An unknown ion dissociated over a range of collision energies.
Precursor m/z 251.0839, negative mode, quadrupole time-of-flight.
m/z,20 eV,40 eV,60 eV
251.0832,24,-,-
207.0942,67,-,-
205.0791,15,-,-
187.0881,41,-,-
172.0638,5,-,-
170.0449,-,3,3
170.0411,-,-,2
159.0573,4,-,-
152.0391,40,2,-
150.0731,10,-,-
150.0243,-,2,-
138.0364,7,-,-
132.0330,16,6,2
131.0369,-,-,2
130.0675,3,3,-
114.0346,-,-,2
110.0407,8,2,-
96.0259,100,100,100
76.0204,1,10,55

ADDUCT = [M-H]-
FRAGMENTS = 207.0942 C11H12FN2O-, 205.0791 C11H10FN2O-, 187.0881 C11H11N2O-, 152.0391 C7H5FN2O-, 132.0330 C7H4N2O-, 96.0259 C5H3FN-
FORMULA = C12H13FN2O3
SMILES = c1ncc(C(=O)N(CC(=O)O)CC2CC2)cc1F
